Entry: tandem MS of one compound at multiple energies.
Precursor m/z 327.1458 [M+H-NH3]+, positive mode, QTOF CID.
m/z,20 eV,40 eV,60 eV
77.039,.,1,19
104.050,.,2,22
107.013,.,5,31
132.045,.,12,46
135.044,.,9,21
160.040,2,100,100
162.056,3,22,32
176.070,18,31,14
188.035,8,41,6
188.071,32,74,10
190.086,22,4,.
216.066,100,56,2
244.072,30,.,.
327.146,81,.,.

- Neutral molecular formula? C17H21N5O3
- What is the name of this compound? N-(2-amino-2-cyclopropylethyl)-1-(2,3-dihydro-1,4-benzodioxin-6-yl)-5-methyl-1H-1,2,3-triazole-4-carboxamide
- 2D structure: Cc1c(C(=O)NCC(N)C2CC2)nnn1-c1ccc2c(c1)OCCO2
